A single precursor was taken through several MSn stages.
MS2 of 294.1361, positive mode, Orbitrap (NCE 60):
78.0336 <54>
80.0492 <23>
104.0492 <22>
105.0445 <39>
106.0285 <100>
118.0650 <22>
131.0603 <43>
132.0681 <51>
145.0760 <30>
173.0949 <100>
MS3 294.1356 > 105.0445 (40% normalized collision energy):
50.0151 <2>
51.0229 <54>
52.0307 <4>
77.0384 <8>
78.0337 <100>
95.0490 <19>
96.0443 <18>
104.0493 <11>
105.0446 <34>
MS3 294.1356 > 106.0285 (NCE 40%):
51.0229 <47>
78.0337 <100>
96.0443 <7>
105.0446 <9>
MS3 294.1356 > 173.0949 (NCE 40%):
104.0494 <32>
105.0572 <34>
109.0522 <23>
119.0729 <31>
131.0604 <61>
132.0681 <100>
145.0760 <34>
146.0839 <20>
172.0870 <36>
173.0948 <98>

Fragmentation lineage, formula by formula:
C16H16N5O+ -(C10H11N3O)-> C6H5N2+
C16H16N5O+ -(C10H12N4)-> C6H4NO+
C16H16N5O+ -(C6H5N2O)-> C10H11N3+
adduct	[M+H]+
formula	C16H15N5O
smiles	Cc1nccn1-c1ccc(CNC(=O)c2cccnc2)cn1
